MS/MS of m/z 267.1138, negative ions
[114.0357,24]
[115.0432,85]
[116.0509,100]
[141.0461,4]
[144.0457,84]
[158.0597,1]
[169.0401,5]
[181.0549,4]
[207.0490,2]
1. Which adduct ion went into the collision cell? [M-H]-
2. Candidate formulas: C16H16N2O2 (-0.4 ppm), C7H18FN6O2P (-0.8 ppm), C11H17ClN6 (+2.8 ppm), C10H22Cl2N4 (-4.0 ppm), C10H21ClN2O4 (+7.8 ppm); 21 CHNOPSFCl formulas within 10 ppm
3. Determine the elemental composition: C16H16N2O2
4. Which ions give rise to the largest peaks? 169.0401 C10H5N2O-, 144.0457 C9H6NO-, 116.0509 C8H6N-, 115.0432 C8H5N-, 114.0357 C8H4N-
5. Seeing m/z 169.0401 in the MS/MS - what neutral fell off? C6H10O
6. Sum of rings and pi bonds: 10
7. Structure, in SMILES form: C=CCN(CC=C)C(=O)c1c(O)cnc2ccccc12
8. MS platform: Bruker timsTOF Pro 2
9. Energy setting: 60 eV
10. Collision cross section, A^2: 161.0
